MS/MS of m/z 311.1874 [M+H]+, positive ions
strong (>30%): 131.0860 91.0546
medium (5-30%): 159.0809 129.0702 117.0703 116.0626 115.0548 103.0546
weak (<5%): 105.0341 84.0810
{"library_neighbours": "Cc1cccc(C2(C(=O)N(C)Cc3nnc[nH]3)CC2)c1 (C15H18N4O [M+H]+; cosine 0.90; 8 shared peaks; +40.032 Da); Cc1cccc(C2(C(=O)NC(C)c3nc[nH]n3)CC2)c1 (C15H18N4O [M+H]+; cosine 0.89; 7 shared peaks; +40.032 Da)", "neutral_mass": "310.1794", "candidate_formulas": "C15H31FOS2 (+0.3 ppm), C18H22N4O (+2.5 ppm), C12H24F2N4O3 (-4.9 ppm); 23 CHNOPSFCl formulas within 10 ppm", "formula": "C18H22N4O", "fragments": "131.0860 C10H11+, 129.0702 C10H9+, 91.0546 C7H7+", "groups": "amide, benzene ring, piperidine", "smiles": "O=C(N1CCC(n2ccnn2)CC1)C1(Cc2ccccc2)CC1", "name": "1-(1-benzylcyclopropanecarbonyl)-4-(1H-1,2,3-triazol-1-yl)piperidine", "instrument": "Bruker timsTOF Pro 2", "collision_energy": "40 eV", "ccs": "169.7"}
